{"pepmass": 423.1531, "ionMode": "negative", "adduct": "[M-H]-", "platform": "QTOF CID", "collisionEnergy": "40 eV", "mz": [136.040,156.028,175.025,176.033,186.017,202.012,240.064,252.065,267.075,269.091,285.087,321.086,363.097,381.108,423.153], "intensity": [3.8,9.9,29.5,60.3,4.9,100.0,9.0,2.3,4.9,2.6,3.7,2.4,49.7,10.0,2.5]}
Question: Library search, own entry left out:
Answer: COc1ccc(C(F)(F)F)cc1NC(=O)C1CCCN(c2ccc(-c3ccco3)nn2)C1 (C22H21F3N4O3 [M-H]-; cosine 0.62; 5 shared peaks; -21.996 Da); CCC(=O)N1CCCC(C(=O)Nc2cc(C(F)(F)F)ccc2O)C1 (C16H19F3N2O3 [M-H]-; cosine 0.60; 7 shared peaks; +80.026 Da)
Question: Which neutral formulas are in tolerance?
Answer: C21H23F3N2O4 (-1.5 ppm), C10H27Cl2FN10O3 (-5.9 ppm), C17H27F2N2O6P (+6.8 ppm); 188 CHNOPSFCl formulas within 10 ppm
Question: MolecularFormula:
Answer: C21H23F3N2O4
Question: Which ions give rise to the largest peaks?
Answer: 381.108 C18H16F3N2O4-, 363.097 C18H14F3N2O3-, 267.075 C13H10F3N2O-, 240.064 C12H9F3NO-, 202.012 C8H3F3NO2-, 186.017 C8H3F3NO-, 176.033 C7H5F3NO-, 175.025 C7H4F3NO-
Question: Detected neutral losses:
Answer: C3H6 (propene) to 381.108
Question: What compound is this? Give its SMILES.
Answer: CCCOc1ccc(C(F)(F)F)cc1NC(=O)C1CCN(C(=O)c2ccco2)CC1
